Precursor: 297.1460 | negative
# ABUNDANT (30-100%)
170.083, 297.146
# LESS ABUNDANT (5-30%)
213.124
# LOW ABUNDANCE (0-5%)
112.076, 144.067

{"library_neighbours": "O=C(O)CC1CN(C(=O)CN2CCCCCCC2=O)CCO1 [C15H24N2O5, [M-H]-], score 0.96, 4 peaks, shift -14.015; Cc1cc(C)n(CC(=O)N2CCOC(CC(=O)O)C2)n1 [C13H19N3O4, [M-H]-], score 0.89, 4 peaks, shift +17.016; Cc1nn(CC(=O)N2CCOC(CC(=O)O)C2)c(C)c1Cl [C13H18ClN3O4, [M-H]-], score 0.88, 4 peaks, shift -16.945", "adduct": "[M-H]-", "candidate_formulas": "C14H22N2O5 (+1.4 ppm), C17H21F3O (-3.9 ppm), C13H25F2O3P (+7.8 ppm); 27 CHNOPSFCl formulas within 10 ppm", "formula": "C14H22N2O5", "fragments": "213.124 C10H17N2O3-, 170.083 C8H12NO3-, 144.067 C6H10NO3-", "smiles": "C1CN(C(=O)CN2CCCCCC2=O)CC(CC(=O)O)O1", "instrument": "Bruker timsTOF Pro 2", "collision_energy": "stepped 20/40/60 eV", "ccs": "170.8"}
